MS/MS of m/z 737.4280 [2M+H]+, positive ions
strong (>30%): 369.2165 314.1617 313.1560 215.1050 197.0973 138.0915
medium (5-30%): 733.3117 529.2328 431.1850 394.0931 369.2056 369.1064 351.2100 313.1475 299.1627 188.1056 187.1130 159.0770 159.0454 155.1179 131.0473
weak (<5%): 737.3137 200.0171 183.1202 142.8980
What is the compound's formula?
C22H28N2O3
Identify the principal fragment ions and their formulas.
369.2165 C22H29N2O3+, 313.1560 C18H21N2O3+, 215.1050 C14H15O2+, 197.0973 C14H13O+, 138.0915 C8H12NO+
Structure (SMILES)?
Cc1noc(C)c1C(C)CNC(=O)C1CC12CC(C)(C)Oc1ccccc12
Instrument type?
Bruker timsTOF Pro 2
Collision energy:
60 eV
CCS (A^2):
254.2
